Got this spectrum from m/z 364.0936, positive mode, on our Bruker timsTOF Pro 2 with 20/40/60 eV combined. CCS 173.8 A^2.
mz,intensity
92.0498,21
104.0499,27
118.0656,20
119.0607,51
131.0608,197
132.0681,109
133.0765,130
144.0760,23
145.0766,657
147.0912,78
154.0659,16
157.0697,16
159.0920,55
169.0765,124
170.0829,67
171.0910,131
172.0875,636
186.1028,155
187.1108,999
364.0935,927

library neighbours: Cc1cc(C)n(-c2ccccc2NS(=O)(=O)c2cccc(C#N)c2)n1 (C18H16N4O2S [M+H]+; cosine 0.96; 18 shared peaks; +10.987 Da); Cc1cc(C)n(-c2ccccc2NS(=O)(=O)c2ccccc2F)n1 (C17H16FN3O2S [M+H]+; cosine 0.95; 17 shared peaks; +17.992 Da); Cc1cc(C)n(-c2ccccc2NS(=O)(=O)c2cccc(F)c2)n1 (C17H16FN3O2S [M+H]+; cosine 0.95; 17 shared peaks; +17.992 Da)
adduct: [M+H]+
formula: C17H15F2N3O2S
fragments: 186.1028 C11H12N3+, 172.0875 C10H10N3+, 171.0910 C11H11N2+, 169.0765 C11H9N2+, 159.0920 C10H11N2+
smiles: c1ccc(NS(=O)(=O)c2cc(F)ccc2F)c(-n2nc(C)cc2C)c1
